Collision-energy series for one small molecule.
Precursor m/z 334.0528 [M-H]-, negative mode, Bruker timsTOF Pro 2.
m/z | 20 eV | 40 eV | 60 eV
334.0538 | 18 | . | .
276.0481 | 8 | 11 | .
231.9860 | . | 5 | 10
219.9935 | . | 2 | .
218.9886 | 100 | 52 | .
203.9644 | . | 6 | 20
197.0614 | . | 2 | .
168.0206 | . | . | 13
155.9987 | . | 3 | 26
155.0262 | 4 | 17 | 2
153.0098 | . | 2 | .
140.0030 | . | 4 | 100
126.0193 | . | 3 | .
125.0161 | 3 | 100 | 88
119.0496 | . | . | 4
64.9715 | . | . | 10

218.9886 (C8H8ClO3S-) rules the low-energy spectrum, and 140.0030 (C2H6NO4S-) rules the high-energy one.
1. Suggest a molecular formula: C13H18ClNO5S
2. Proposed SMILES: CCCN(CC(=O)O)S(=O)(=O)c1cc(Cl)c(OC)cc1C
